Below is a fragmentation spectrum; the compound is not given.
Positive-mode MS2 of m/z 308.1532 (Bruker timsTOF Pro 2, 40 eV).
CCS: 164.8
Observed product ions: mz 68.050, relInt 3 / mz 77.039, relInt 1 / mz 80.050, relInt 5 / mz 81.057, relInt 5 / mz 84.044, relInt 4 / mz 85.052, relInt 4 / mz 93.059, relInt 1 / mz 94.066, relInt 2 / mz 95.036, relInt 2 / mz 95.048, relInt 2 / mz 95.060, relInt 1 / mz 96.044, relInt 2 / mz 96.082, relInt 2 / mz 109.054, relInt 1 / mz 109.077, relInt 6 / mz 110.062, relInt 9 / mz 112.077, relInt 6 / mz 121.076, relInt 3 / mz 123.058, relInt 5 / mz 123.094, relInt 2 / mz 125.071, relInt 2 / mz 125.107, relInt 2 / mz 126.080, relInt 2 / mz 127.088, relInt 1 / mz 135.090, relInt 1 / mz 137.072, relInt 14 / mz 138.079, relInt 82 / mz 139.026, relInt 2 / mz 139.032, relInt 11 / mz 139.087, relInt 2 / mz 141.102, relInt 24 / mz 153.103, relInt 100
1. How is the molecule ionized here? [M+H]+
2. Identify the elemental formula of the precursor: C16H23ClN3O+
3. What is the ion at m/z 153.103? C8H13N2O+
4. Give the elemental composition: C16H22ClN3O
5. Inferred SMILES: CCc1nn(C)c(OC)c1CNCc1ccc(C)c(Cl)c1
